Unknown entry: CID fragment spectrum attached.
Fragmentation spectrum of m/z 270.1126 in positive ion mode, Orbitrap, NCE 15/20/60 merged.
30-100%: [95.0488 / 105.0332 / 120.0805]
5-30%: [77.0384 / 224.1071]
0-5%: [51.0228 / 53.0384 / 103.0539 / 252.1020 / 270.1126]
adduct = [M+H]+
formula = C16H15NO3
np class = Amino acids and Peptides; Small peptides
groups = carboxylic acid, amide, benzene ring
smiles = O=C(NC(Cc1ccccc1)C(=O)O)c1ccccc1
name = N-Benzoyl-l-phenylalanine
reported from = Penicillium brevicompactum
